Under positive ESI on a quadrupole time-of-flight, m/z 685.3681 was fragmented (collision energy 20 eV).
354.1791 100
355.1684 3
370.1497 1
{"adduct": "[2M+Na]+", "formula": "C18H25N3O3", "fragments": "354.1791 C18H25N3NaO3+", "rdbe": "8"}
